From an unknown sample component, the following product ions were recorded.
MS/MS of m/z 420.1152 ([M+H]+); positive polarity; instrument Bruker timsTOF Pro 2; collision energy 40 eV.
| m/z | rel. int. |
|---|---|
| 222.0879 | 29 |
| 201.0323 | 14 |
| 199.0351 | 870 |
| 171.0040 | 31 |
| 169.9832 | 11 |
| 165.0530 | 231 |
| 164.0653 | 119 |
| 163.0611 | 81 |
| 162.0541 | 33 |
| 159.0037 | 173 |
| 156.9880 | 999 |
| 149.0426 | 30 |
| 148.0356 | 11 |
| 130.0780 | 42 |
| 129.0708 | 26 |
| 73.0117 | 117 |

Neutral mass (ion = [M+H]+): 420.1152 - 1.0073 = 419.1079 Da.
Accurate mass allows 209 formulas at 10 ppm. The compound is C20H22ClN3O3S (+2.1 ppm, 11 rings plus double bonds).
Going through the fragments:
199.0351 C10H12ClS+, loss of C10H11N3O3
164.0653 C10H12S+, loss of C10H11ClN3O3
159.0037 C7H8ClS+, loss of C13H15N3O3
156.9880 C7H6ClS+, loss of C13H17N3O3
73.0117 C3H5S+, loss of C17H18ClN3O3
Fragment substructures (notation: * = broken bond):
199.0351 *Cc1c(Cl)cccc1SC(C)C
164.0653 *Cc1c(*)cccc1SC(C)C
159.0037 *Cc1c(Cl)cccc1S*
156.9880 *Cc1c(Cl)cccc1S*
Formula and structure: C20H22ClN3O3S; COc1cccc(-c2nnc(NCc3c(Cl)cccc3SC(C)C)o2)c1OC
